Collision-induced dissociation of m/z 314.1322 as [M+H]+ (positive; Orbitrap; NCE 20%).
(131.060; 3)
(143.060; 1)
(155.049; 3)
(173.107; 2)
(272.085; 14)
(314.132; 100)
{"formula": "C17H19N3OS", "rdbe": "10", "groups": "amide, benzene ring, thiophene, imidazole", "smiles": "n1(C(C)C)cnc2cc(CNC(=O)c3ccc(C)s3)ccc21", "name": "5-METHYL-N-{[1-(PROPAN-2-YL)-1H-1,3-BENZODIAZOL-5-YL]METHYL}THIOPHENE-2-CARBOXAMIDE"}
